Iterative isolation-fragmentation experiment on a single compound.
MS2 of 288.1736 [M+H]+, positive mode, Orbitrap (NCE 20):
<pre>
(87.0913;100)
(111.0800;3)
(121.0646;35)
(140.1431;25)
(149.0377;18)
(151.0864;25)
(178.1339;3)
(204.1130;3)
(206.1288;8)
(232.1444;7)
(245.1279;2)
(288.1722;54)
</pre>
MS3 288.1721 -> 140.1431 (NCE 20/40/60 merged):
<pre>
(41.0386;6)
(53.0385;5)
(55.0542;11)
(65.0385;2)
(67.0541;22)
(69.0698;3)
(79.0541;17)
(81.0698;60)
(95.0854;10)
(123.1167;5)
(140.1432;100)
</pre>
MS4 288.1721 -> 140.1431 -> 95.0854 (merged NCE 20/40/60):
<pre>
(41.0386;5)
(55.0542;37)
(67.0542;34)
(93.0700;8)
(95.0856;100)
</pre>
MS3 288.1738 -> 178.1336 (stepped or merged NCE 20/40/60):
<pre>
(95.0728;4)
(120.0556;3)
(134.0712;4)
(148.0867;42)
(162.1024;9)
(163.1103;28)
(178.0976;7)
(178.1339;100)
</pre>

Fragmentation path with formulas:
C13H26N3O2S+ -(C4H8N2O2S)-> C9H18N+ -(C2H7N)-> C7H11+
Neutral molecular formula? C13H25N3O2S. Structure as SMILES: O=S(=O)(N1CCNCC1)N1CCCCC1C1CCC1.
